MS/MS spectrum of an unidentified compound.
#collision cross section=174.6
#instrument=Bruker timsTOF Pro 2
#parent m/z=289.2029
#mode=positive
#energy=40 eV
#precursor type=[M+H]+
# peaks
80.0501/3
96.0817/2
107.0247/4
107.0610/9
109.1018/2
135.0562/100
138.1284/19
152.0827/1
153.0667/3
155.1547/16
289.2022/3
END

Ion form [M+H]+; neutral M computed as 289.2029 - 1.0073 = 288.1956.
10 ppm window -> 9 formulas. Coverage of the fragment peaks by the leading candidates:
C13H25FN4O2 -1.8 ppm, 26%
C16H24N4O +2.1 ppm, 98%
C9H21FN10 +7.5 ppm, 32%
With C16H24N4O, the peak at m/z 135.0562 becomes C7H7N2O+; with C9H21FN10 it stays unassigned.
The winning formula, C16H24N4O, shows a +2.1 ppm deviation and RDBE 7.
Peak-by-peak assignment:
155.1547 C9H19N2+, loss of C7H6N2O
138.1284 C9H16N+, loss of C7H9N3O
135.0562 C7H7N2O+, loss of C9H18N2
107.0610 C6H7N2+, loss of C10H18N2O
107.0247 C5H3N2O+, loss of C11H22N2
80.0501 C5H6N+, loss of C11H19N3O
Fragment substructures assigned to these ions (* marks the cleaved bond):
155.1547 *N1CC2(CCNCC2)CC1C
138.1284 *CC1(CC(*)C)CCNCC1
135.0562 *C(=O)c1c[nH]c(C2CC2)n1
107.0610 *c1c[nH]c(C2CC2)n1
Annotated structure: 2-(2-cyclopropyl-1H-imidazole-4-carbonyl)-3-methyl-2,8-diazaspiro[4.5]decane (C16H24N4O), c1(C(=O)N2CC3(CCNCC3)CC2C)c[nH]c(C2CC2)n1
